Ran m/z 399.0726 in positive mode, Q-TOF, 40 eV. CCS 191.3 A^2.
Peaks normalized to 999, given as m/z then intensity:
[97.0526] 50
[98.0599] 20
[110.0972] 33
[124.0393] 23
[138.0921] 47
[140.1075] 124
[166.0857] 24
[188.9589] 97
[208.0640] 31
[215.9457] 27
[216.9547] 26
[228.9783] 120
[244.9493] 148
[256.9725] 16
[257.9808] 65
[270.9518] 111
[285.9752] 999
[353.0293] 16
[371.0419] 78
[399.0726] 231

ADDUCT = [M+H]+
FORMULA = C17H20BrFN2O3
SMILES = CCOc1cc(Br)c(F)cc1NC(=O)c1oc(CC(C)C)nc1C
NAME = N-(4-bromo-2-ethoxy-5-fluorophenyl)-4-methyl-2-(2-methylpropyl)-1,3-oxazole-5-carboxamide
